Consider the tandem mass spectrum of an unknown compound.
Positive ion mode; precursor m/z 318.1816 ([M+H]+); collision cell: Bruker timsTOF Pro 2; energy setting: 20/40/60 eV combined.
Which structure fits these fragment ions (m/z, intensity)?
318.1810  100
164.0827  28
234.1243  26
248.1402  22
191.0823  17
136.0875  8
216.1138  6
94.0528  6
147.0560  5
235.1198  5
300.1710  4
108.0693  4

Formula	C17H23N3O3
Smiles	n1ccc(C(=O)N2CCOCC2C2CC2)cc1NC(=O)C(C)C
